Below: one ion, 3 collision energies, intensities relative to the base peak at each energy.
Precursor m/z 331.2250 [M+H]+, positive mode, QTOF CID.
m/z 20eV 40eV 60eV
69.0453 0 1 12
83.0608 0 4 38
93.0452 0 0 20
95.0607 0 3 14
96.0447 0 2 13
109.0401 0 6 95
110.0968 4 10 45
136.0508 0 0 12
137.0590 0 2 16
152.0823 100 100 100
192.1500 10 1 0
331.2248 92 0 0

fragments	152.0823 C7H10N3O+; 136.0508 C6H6N3O+; 110.0968 C7H12N+; 109.0401 C5H5N2O+; 95.0607 C5H7N2+; 93.0452 C5H5N2+; 83.0608 C4H7N2+; 69.0453 C3H5N2+
formula	C17H26N6O
smiles	COc1ccnc(N(C)CC2CCCN(C)C2c2ccnn2C)n1
